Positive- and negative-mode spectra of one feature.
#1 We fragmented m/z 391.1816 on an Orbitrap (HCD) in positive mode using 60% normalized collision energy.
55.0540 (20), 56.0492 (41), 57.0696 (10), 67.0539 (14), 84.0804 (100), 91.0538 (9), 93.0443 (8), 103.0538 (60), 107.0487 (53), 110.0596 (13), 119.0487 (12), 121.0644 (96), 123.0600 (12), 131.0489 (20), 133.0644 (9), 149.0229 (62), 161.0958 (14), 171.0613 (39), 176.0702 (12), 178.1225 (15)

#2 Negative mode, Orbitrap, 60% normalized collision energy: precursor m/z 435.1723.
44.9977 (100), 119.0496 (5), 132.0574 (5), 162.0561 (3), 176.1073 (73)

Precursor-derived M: 390.1743 from 391.1816 as [M+H]+, 390.1741 from 435.1723 as [M+HCOO]-.
Formula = C21H24F2N2O3
Fragments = from the [M+H]+ precursor, 121.0644 C8H9O+; 107.0487 C7H7O+; 103.0538 C8H7+; 84.0804 C5H10N+; 56.0492 C3H6N+
Smiles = CC(NC(=O)N1CCC(c2ccc(O)cc2)CC1)c1cccc(OC(F)F)c1
